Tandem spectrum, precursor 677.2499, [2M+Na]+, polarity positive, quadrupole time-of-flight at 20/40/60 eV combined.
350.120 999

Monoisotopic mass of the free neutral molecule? 327.1307. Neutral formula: C14H16F3N5O. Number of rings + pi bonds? 8.
